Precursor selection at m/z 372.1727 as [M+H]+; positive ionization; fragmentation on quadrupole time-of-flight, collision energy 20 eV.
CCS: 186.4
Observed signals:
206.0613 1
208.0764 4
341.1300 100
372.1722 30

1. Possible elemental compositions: C12H29N5O4S2 (-1.8 ppm), C20H22FN3O3 (+2.4 ppm), C17H26ClF4NO (+4.1 ppm), C14H31Cl2N5S (-6.2 ppm); 70 CHNOPSFCl formulas within 10 ppm
2. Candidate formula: C20H22FN3O3
3. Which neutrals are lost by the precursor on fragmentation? CH5N (methylamine) to 341.1300
4. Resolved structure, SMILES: CNC(=O)c1ccc(C)c(NC(=O)c2ccc(N3CCOCC3)c(F)c2)c1
5. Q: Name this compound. 3-fluoro-N-[2-methyl-5-(methylcarbamoyl)phenyl]-4-(morpholin-4-yl)benzamide
